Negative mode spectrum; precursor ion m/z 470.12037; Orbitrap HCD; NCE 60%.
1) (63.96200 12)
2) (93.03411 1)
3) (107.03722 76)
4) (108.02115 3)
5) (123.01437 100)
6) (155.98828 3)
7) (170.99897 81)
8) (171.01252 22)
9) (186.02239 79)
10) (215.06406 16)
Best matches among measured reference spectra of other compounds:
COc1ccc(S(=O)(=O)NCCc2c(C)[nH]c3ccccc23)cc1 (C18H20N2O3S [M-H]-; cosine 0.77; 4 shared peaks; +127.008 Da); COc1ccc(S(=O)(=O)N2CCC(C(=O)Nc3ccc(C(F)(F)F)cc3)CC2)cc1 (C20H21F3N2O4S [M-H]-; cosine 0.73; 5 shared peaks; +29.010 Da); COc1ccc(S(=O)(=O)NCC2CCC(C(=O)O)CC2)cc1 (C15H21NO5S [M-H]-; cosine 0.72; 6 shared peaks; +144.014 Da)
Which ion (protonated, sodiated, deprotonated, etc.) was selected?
[M-H]-
Formula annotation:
C23H25N3O4S2
Major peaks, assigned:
215.06406 C12H11N2S-; 186.02239 C7H8NO3S-; 170.99897 C6H5NO3S-; 123.01437 C6H5NS-; 63.96200 O2S-
Proposed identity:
BI-6C9
SMILES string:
COc1ccc(S(=O)(=O)NCCCC(=O)Nc2ccc(Sc3ccc(N)cc3)cc2)cc1
